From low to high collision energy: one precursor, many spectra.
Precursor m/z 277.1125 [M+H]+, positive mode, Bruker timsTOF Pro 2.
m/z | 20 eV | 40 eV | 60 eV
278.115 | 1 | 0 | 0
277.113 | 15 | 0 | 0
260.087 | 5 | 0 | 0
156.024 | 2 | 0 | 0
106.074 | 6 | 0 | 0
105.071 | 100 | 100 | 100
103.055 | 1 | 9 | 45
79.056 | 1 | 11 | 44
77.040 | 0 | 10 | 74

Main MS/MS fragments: 105.071 C8H9+; 103.055 C8H7+; 79.056 C6H7+; 77.040 C6H5+. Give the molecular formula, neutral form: C13H16N4OS. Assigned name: 2-(3-methyl-5-{[(3-methylphenyl)methyl]sulfanyl}-4H-1,2,4-triazol-4-yl)acetamide. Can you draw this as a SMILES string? n1nc(SCc2cccc(C)c2)n(CC(N)=O)c1C.
